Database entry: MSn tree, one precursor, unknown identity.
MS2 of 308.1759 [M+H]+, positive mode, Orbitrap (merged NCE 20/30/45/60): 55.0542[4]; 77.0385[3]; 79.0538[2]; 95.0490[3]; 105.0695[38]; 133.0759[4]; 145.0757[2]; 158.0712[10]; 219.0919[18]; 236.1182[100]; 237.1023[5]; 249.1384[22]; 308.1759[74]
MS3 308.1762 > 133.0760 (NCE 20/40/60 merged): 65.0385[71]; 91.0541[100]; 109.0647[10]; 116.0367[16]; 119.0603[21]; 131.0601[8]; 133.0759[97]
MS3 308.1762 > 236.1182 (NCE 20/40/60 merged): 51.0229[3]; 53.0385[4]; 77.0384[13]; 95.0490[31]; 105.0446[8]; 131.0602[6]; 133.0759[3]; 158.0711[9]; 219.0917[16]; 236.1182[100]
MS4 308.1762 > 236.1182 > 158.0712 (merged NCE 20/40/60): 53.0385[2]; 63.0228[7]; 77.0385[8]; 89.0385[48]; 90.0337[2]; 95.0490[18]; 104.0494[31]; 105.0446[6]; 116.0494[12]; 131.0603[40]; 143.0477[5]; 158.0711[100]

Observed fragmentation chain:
C19H22N3O+ -(C4H8O)-> C15H14N3+ -(C6H6)-> C9H8N3+
Which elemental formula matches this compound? C19H21N3O. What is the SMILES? Cc1ccc2nc(NC(C)(C)CO)nc(-c3ccccc3)c2c1.
